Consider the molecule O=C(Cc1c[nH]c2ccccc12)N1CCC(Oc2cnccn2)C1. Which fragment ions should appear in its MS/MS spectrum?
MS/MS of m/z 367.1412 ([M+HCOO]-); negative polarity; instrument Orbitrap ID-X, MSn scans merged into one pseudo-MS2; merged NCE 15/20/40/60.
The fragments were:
# DOMINANT (30-100%)
95.025 [C4H3N2O-]; 321.136 [C18H17N4O2-]
# INTERMEDIATE (5-30%)
44.998; 225.103 [C14H13N2O-]
